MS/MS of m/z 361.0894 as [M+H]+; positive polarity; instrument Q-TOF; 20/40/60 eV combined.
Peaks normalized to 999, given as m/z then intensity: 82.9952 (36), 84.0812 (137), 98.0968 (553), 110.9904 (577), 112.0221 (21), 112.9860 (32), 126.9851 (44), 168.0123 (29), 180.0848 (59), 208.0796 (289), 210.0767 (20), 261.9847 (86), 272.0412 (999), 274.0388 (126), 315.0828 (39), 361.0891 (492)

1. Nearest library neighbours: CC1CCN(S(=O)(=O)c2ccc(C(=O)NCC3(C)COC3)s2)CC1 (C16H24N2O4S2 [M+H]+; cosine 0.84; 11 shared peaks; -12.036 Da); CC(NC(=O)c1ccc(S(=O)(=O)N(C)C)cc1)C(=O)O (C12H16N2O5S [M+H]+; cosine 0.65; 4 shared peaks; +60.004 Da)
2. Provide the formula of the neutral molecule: C14H20N2O5S2
3. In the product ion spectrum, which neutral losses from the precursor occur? CH2O2 (formic acid (or H2O + CO)) to 315.0828
4. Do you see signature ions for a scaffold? 84.0812 = tetrahydropyridinium (piperidine type)
5. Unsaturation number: 6
6. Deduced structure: CC1CCN(S(=O)(=O)c2ccc(C(=O)NC(C)C(=O)O)s2)CC1
